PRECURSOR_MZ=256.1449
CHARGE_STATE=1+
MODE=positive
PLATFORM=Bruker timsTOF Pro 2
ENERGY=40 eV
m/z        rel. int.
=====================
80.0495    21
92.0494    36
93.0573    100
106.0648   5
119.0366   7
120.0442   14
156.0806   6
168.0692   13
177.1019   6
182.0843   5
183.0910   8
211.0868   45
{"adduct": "[M+H]+", "formula": "C15H17N3O", "smiles": "CCNC(=O)c1ccc(NCc2ccncc2)cc1"}
